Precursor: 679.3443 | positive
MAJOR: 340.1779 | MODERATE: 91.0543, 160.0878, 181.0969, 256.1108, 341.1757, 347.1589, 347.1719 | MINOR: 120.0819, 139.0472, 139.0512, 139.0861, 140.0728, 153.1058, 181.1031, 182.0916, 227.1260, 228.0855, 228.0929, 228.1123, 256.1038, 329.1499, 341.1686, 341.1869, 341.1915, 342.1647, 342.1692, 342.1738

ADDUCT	[2M+H]+
FORMULA	C18H21N5O2
PRECURSOR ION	C36H43N10O4+
FRAGMENTS	340.1779 C18H22N5O2+, 181.0969 C9H13N2O2+, 160.0878 C9H10N3+
SMILES	CCCc1noc(CCCC(=O)Nc2cccc(-c3ncc[nH]3)c2)n1
INSTRUMENT	Bruker timsTOF Pro 2
COLLISION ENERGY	20/40/60 eV combined
CCS	250.2
